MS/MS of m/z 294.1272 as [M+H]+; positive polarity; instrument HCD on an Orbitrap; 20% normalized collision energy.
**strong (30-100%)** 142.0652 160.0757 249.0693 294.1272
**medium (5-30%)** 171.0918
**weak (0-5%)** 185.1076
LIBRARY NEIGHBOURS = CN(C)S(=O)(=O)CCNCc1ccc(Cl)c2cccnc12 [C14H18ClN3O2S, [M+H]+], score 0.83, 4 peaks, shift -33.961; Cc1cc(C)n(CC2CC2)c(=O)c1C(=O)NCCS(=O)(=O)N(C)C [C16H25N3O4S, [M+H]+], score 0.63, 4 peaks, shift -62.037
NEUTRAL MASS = 293.1198
FORMULA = C14H19N3O2S
FRAGMENTS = 249.0693 C12H13N2O2S+; 171.0918 C11H11N2+; 142.0652 C10H8N+
NEUTRAL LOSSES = C2H7N (dimethylamine or ethylamine) to 249.0693
NAME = N,N-dimethyl-2-{[(quinolin-8-yl)methyl]amino}ethane-1-sulfonamide
SMILES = CN(C)S(=O)(=O)CCNCc1cccc2cccnc12
